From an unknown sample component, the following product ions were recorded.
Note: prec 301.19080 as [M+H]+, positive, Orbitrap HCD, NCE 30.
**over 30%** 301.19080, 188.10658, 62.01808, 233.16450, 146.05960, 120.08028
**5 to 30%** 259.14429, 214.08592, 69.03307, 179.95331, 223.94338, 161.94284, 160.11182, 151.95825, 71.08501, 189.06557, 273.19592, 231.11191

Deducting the [M+H]+ adduct from the precursor gives 301.19080 - 1.0073 = 300.1835 Da.
11 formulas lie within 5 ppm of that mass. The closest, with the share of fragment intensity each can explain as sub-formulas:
C18H24N2O2 -0.8 ppm, 68%
C9H26FN6O2P -1.2 ppm, 46%
C11H21FN8O +4.3 ppm, 45%
Scoring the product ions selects C18H24N2O2 (mass error -0.8 ppm, RDBE 8).
Consistent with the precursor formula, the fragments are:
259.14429 C15H19N2O2+, loss of propene (C3H6)
233.16450 C14H21N2O+, loss of C4H4O
214.08592 C13H12NO2+, loss of C5H13N
188.10658 C12H14NO+, loss of C6H11NO
160.11182 C11H14N+, loss of C7H11NO2
146.05960 C9H8NO+, loss of C9H17NO
120.08028 C8H10N+, loss of C10H15NO2
71.08501 C5H11+, loss of C13H14N2O2
69.03307 C4H5O+, loss of C14H20N2O
Likely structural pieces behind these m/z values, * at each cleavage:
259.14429 *C(=O)N1CCc2c(C(=O)NCCC(C)C)cccc21
233.16450 *N1CCc2c(C(=O)NCCC(C)C)cccc21
214.08592 *C(=O)c1cccc2c1CCN2C(=O)C1CC1
188.10658 *c1cccc2c1CCN2C(=O)C1CC1
Identification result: 1-CYCLOPROPANECARBONYL-N-(3-METHYLBUTYL)-2,3-DIHYDRO-1H-INDOLE-4-CARBOXAMIDE (C18H24N2O2) with SMILES c1ccc2c(c1C(=O)NCCC(C)C)CCN2C(=O)C1CC1.
